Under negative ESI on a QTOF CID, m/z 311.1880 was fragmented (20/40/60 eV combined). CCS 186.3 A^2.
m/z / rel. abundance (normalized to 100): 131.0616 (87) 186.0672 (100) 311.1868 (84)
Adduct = [M-H]-
Neutral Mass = 312.1950
Fragments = 186.0672 C10H8N3O-; 131.0616 C8H7N2-
Formula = C18H24N4O
Groups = urea; benzene ring; imidazole
Smiles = O=C(NCCc1nc2ccccc2[nH]1)N(CC1CC1)CC1CC1
